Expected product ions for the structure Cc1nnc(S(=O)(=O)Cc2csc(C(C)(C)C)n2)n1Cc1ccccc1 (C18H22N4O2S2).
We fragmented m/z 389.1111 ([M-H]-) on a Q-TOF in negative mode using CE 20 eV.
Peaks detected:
82.0417 9 C3H4N3-
130.0514 2
131.0606 8
236.0497 36 C10H10N3O2S-
242.0759 24
325.1483 12
389.1115 100 C18H21N4O2S2-
